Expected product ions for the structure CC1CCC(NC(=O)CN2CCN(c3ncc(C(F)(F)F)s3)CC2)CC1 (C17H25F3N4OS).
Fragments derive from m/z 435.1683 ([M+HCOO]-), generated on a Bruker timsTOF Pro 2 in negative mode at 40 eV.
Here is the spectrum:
166.9846 (5), 195.1503 (100, C11H19N2O-), 212.0734 (9), 235.0429 (40), 329.1414 (33), 349.0354 (5), 349.1489 (14), 389.1573 (14)
Ion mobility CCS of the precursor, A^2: 207.4
